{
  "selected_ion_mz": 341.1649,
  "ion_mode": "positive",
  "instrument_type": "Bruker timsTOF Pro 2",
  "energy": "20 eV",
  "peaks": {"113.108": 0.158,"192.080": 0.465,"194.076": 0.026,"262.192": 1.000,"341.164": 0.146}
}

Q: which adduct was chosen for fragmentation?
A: [M+H]+
Q: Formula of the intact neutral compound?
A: C15H24N4O3S
Q: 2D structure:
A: CC(C(=O)Nc1ccc(C)c(C)c1)N1CCN(S(N)(=O)=O)CC1
